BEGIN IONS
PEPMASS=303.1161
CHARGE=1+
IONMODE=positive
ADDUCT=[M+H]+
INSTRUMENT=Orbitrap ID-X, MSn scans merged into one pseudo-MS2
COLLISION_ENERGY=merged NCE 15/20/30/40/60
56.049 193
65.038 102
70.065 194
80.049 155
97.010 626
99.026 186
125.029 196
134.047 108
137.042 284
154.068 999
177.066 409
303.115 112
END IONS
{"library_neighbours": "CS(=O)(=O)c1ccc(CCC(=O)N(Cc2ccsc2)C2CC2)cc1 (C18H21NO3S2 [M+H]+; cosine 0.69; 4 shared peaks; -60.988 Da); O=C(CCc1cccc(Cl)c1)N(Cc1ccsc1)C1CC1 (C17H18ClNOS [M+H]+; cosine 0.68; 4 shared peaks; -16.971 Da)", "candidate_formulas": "C16H18N2O2S (-0.2 ppm), C10H17F3N2O5 (-0.4 ppm), C8H22N4O4S2 (+1.9 ppm); 25 CHNOPSFCl formulas within 5 ppm", "formula": "C16H18N2O2S", "precursor_ion": "C16H19N2O2S+", "fragments": "177.066 C9H9N2O2+; 154.068 C8H12NS+; 97.010 C5H5S+", "groups": "methoxy; urea; benzene ring; thiophene", "smiles": "COc1cccc(NC(=O)NCC2(c3cccs3)CC2)c1"}
